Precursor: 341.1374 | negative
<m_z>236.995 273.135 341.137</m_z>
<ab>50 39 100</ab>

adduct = [M+Cl]-
candidate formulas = C9H23N8O2P (-0.5 ppm), C15H30O2S2 (-2.4 ppm), C15H22N4O3 (-3.9 ppm), C13H21F3N4O (+4.1 ppm), C15H27FO3S (+4.9 ppm); 11 CHNOPSFCl formulas within 5 ppm
formula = C15H22N4O3
fragments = 273.135 C14H17N4O2-
smiles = CNC1(CNC(=O)Nc2cccc(NC(=O)OC)c2)CCC1
instrument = Orbitrap ID-X
collision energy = NCE 15%
